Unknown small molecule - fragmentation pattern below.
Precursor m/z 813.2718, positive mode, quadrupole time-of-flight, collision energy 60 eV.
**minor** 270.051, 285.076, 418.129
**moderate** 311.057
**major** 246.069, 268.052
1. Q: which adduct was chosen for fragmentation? [2M+Na]+
2. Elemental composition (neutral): C20H21N5O2S
3. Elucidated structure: CCn1c(SCC(=O)NC(=O)NCc2ccccc2)nnc1-c1ccccc1
